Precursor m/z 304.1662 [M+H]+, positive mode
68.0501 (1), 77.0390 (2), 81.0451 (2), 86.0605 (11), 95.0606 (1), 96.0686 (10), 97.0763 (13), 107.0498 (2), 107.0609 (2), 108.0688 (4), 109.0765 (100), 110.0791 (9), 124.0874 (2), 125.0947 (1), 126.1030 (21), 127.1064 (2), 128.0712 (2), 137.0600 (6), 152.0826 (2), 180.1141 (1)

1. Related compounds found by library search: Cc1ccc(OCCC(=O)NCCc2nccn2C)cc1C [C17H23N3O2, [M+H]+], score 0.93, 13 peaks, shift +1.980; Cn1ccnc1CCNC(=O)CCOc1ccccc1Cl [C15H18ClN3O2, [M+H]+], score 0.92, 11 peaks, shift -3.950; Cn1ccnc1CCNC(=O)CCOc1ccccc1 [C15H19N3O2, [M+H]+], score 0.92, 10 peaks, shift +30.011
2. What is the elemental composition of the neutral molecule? C16H21N3O3
3. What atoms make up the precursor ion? C16H22N3O3+
4. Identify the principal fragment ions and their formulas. 137.0600 C8H9O2+; 126.1030 C6H12N3+; 109.0765 C6H9N2+; 108.0688 C6H8N2+; 97.0763 C5H9N2+; 96.0686 C5H8N2+; 86.0605 C4H8NO+
5. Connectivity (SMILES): COc1ccc(OCCC(=O)NCCc2nccn2C)cc1
6. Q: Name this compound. 3-(4-methoxyphenoxy)-N-[2-(1-methyl-1H-imidazol-2-yl)ethyl]propanamide
7. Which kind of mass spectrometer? Bruker timsTOF Pro 2
8. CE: 40 eV
9. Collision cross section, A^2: 166.6
